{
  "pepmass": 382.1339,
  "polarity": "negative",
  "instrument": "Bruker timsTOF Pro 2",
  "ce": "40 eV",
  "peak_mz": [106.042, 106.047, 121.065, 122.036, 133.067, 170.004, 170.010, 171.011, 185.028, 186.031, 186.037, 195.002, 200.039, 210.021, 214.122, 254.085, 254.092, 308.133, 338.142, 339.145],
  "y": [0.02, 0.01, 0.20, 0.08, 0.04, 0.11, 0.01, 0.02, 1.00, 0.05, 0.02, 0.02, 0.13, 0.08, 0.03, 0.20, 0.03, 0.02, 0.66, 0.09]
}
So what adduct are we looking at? [M-H]-
Determine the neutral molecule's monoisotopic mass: 383.1403
Which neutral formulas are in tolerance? C18H25NO6S (+2.4 ppm), C20H22N3O3P (+3.4 ppm), C12H21F3N7O2P (-9.1 ppm); 98 CHNOPSFCl formulas within 10 ppm
Assigned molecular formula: C18H25NO6S
Which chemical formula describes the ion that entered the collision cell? C18H24NO6S-
For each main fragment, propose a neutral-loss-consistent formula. 338.142 C17H24NO4S-, 185.028 C8H9O3S-, 121.065 C8H9O-
Which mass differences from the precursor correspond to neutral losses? CO2 (carbon dioxide) to 338.142
Enter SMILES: COc1ccc(S(=O)(=O)NC2C3CCCOC3C2(C)C)c(CC(=O)O)c1
